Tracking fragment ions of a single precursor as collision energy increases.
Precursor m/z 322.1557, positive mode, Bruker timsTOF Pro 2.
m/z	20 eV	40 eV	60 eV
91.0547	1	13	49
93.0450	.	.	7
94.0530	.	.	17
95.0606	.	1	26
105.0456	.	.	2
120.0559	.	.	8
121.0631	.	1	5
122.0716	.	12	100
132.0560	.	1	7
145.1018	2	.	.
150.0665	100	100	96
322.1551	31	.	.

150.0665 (C7H8N3O+) rules the low-energy spectrum, and 122.0716 (C6H8N3+) rules the high-energy one.
ADDUCT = [M+H]+
FORMULA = C19H19N3O2
SMILES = C(C(=O)N1CC(=O)Nc2cnccc21)C1CC1Cc1ccccc1
NAME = rac-1-{2-[(1R,2R)-2-benzylcyclopropyl]acetyl}-1H,2H,3H,4H-pyrido[3,4-b]pyrazin-3-one
